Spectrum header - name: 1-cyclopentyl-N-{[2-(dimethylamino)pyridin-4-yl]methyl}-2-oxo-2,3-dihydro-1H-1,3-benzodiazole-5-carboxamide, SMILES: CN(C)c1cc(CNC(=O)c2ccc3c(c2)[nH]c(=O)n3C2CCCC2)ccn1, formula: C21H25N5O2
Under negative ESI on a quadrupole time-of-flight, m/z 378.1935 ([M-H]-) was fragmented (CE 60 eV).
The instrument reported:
above 30% of base peak: m/z 132.033	133.041 [C7H5N2O-]	294.100 [C15H12N5O2-]
5-30%: m/z 131.025 [C7H3N2O-]	158.035 [C8H4N3O-]	173.108 [C11H13N2-]	310.131 [C16H16N5O2-]
below 5%: m/z 172.100 [C11H12N2-]	200.096	309.127
CCS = 206.3
